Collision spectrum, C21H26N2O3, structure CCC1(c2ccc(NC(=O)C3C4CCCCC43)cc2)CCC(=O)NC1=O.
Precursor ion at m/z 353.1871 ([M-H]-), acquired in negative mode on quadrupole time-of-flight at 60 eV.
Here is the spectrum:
116.0511	98
158.0248	538
186.0557	112
187.0518	530
202.0756	495
229.0622	743
238.1246	999
323.1409	270
CCS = 200.6
